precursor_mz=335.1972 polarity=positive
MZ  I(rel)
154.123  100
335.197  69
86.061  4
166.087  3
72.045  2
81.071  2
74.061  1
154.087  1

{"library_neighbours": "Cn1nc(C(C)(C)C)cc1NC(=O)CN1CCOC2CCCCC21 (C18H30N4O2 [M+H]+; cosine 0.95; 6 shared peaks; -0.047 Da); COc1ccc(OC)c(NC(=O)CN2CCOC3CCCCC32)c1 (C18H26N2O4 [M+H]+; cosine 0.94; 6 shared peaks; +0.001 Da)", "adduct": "[M+H]+", "formula": "C18H26N2O4", "groups": "amide, methoxy, tertiary amine, benzene ring, morpholine", "smiles": "COc1cc(NC(=O)CN2CCOC3CCCCC32)cc(OC)c1", "name": "N-(3,5-dimethoxyphenyl)-2-(octahydro-2H-1,4-benzoxazin-4-yl)acetamide", "instrument": "Bruker timsTOF Pro 2", "collision_energy": "20/40/60 eV combined", "ccs": "184.2"}
